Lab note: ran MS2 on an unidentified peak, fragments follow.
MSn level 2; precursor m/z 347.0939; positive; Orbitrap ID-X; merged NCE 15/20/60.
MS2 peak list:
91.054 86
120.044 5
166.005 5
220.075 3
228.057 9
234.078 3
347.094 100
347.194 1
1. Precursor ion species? [M+H]+
2. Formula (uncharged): C21H15ClN2O
3. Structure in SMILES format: c1ccc2nc(Cc3ccccc3)n(-c3ccccc3Cl)c(=O)c2c1
